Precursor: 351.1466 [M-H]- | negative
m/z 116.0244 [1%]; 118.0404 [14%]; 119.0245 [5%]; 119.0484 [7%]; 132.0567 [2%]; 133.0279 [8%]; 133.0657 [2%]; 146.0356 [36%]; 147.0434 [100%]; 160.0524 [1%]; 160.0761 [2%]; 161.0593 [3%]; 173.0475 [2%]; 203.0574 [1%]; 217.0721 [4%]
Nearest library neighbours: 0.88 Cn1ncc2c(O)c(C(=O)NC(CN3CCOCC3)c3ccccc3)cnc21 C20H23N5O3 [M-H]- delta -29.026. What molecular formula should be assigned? C19H20N4O3. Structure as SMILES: COc1ccccc1C1CCCN1C(=O)c1cnc2c(cnn2C)c1O. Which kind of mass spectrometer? Bruker timsTOF Pro 2. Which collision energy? 60 eV. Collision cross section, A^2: 186.2.
